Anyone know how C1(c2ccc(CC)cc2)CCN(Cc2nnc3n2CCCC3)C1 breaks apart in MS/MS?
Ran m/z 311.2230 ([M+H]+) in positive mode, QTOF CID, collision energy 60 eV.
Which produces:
91.055 685
115.055 249
117.071 608
119.086 775
129.070 311
130.078 401
131.086 999
159.117 139
